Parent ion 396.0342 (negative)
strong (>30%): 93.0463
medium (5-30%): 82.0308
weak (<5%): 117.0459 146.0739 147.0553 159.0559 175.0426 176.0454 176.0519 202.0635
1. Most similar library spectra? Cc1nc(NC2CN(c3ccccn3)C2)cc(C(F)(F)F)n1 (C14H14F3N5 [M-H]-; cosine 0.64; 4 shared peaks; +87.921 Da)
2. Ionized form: [M-H]-
3. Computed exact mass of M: 397.0419
4. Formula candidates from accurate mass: C17H17Cl2N3O2S (-0.9 ppm), C16H8F5N5S (-1.5 ppm), C10H21FNO8PS2 (-3.9 ppm), C8H16Cl2F2N7O3P (+4.4 ppm), C14H14F3NO7S (-7.1 ppm); 200 CHNOPSFCl formulas within 10 ppm
5. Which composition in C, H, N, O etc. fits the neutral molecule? C17H17Cl2N3O2S
6. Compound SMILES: CSCCC(NC(=O)c1ccc(Cl)cc1Cl)C(=O)Nc1cccnc1
7. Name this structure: 2-[(2,4-dichlorophenyl)formamido]-4-(methylsulfanyl)-N-(pyridin-3-yl)butanamide
8. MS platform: Bruker timsTOF Pro 2
9. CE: 60 eV
10. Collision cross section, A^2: 194.1
